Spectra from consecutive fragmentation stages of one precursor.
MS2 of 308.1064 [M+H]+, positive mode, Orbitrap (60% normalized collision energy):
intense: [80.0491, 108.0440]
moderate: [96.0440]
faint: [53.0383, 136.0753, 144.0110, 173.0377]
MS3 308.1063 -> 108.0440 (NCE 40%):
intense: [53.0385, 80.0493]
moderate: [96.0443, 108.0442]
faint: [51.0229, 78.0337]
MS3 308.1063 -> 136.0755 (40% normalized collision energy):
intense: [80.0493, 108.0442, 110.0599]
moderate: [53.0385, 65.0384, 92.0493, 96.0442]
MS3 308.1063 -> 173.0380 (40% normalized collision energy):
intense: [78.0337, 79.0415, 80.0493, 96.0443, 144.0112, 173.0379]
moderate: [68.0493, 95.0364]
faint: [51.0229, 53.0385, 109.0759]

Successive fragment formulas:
C14H18N3O3S+ -(C8H12N2O2S)-> C6H6NO+
C14H18N3O3S+ -(C6H8N2O2S)-> C8H10NO+
C14H18N3O3S+ -(C8H9NO)-> C6H9N2O2S+
Question: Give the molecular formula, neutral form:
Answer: C14H17N3O3S
Question: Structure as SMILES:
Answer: CCOc1ncccc1CN(C)S(=O)(=O)c1cccnc1
Question: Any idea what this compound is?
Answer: N-[(2-ETHOXYPYRIDIN-3-YL)METHYL]-N-METHYLPYRIDINE-3-SULFONAMIDE
